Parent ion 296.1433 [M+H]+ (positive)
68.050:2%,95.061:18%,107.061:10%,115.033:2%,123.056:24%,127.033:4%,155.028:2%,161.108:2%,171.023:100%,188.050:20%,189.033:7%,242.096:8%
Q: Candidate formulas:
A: C14H21N3O2S (+2.0 ppm), C11H19F6NO (-3.6 ppm), C12H23FNO4P (+3.9 ppm); 22 CHNOPSFCl formulas within 10 ppm
Q: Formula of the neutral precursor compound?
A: C14H21N3O2S
Q: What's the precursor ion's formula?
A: C14H22N3O2S+
Q: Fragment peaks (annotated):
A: 242.096 C10H16N3O2S+, 107.061 C6H7N2+, 95.061 C5H7N2+
Q: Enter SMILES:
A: O=S(=O)(c1cnc2n1CCC2)N(C1CCC1)C1CCC1
Q: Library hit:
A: N,N-dicyclobutyl-5H,6H,7H-pyrrolo[1,2-a]imidazole-3-sulfonamide
Q: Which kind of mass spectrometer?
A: Bruker timsTOF Pro 2
Q: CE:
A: 40 eV
Q: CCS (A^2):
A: 170.8
